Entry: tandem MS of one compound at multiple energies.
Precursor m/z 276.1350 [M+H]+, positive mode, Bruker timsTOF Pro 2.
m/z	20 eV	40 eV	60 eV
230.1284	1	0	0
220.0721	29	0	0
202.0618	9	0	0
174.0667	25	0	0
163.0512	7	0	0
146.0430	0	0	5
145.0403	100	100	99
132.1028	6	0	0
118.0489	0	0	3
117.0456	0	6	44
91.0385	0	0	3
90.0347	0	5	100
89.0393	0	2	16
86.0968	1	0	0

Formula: C14H17N3O3
Smiles: CCC(C)N(CC(=O)O)C(=O)c1n[nH]c2ccccc12
